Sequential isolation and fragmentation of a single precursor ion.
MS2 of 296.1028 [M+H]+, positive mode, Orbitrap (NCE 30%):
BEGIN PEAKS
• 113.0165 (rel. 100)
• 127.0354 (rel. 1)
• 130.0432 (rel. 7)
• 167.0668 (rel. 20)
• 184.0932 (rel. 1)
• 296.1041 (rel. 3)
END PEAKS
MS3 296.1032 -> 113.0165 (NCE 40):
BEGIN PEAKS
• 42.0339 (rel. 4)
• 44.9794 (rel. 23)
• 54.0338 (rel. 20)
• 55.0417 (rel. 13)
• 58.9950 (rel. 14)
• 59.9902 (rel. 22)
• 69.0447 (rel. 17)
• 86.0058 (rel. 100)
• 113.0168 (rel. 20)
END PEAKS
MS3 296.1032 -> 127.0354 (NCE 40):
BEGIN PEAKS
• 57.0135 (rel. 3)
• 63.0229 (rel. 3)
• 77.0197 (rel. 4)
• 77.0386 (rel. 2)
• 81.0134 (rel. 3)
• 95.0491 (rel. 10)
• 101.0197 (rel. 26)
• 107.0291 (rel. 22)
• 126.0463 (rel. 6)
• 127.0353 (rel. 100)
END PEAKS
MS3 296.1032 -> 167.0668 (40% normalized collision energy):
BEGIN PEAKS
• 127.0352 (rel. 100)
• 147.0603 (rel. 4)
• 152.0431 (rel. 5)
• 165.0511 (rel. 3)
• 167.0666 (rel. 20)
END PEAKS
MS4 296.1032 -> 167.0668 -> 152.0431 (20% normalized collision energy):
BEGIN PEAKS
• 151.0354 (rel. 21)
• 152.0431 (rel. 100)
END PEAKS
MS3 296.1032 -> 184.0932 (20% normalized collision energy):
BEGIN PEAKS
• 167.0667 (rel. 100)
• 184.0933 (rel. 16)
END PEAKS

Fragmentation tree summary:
C14H16F2N3S+ -(C10H11F2N)-> C4H5N2S+
C14H16F2N3S+ -(C7H11N3S)-> C7H5F2+
C14H16F2N3S+ -(C4H7N3S)-> C10H9F2+ -(CH3)-> C9H6F2+
FORMULA	C14H15F2N3S
SMILES	NCc1c[nH]c(=S)n1C1CCc2c(F)cc(F)cc2C1
NAME	Nepicastat
